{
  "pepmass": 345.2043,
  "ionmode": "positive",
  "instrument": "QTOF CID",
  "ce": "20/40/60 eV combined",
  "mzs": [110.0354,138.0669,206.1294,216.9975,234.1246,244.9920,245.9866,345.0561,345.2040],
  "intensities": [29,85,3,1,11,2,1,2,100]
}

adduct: [M+H]+
fragments: 234.1246 C12H16N3O2+; 138.0669 C6H8N3O+; 110.0354 C4H4N3O+
formula: C17H24N6O2
smiles: C1N(C(=O)c2nn(CC)nc2C)CC2CCCC12c1nnc(CC)o1
